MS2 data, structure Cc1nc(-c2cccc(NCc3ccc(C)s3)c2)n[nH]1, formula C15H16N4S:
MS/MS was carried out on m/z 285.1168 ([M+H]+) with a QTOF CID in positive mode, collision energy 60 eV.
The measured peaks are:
intense (above 30% of base peak) at m/z 111.0266 [C6H7S+],147.0795.
moderate (5-30%) at m/z 77.0392 [C6H5+],78.0468 [C6H6+],106.0527,173.0826 [C9H9N4+].
faint (below 5%) at m/z 92.0498 [C6H6N+],104.0504 [C7H6N+],105.0448,118.0527.
Collision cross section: 164.9
